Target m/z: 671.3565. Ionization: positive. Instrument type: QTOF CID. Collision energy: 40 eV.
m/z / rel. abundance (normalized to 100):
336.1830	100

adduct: [2M+H]+
formula: C19H21N5O
fragments: 336.1830 C19H22N5O+
smiles: Cc1nnc2n1CCN(C(=O)c1cccn1CCc1ccccc1)C2
